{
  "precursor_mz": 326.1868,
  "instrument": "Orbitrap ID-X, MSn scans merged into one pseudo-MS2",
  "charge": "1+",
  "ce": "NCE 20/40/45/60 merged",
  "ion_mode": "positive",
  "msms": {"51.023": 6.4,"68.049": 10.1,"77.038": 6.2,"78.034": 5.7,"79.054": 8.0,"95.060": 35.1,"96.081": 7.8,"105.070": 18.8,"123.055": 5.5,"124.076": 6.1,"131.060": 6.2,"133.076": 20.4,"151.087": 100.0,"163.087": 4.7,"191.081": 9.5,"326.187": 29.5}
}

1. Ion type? [M+H]+
2. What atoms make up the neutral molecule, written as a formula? C19H23N3O2
3. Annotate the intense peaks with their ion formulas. 151.087 C8H11N2O+; 133.076 C8H9N2+; 105.070 C8H9+; 95.060 C5H7N2+; 68.049 C4H6N+
4. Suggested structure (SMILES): O=C(Cn1cnc2c(c1=O)CCCC2)NCCCc1ccccc1
